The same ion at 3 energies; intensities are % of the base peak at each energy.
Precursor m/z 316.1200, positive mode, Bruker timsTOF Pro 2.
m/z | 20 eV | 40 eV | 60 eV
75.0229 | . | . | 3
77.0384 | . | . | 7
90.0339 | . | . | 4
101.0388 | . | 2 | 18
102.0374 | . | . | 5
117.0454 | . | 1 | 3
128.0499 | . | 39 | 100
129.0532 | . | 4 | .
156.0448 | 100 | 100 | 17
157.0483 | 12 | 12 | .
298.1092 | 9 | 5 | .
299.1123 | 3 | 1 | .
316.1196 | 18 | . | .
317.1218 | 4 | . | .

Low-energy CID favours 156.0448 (C10H6NO+), whereas high-energy CID favours 128.0499 (C9H6N+).
ADDUCT	[M+H]+
FORMULA	C18H13N5O
SMILES	O=C(Nc1cccc(-c2nnc[nH]2)c1)c1cccc2cccnc12
